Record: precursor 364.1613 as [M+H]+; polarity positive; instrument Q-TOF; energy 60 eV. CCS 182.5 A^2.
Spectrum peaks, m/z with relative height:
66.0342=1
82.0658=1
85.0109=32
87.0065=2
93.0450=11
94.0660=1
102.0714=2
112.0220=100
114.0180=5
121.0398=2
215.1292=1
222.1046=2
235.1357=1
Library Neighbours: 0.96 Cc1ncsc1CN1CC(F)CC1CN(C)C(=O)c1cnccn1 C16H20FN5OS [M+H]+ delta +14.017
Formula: C17H22FN5OS
Smiles: Cc1cnc(C(=O)N(C)CC2CC(F)CN2Cc2scnc2C)cn1
